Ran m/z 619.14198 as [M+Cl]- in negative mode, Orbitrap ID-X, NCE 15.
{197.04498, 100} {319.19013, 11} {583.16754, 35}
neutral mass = 584.1741
formula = C26H32O15
fragments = 583.16754 C26H31O15-, 197.04498 C9H9O5-
neutral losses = ClH (hydrogen chloride) to 583.16754
name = Seguinoside F
smiles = O(C1OCC(O)(COC(=O)c2cc(OC)c(O)c(OC)c2)C1O)C1C(Oc2ccc(O)cc2)OC(CO)C(O)C1O
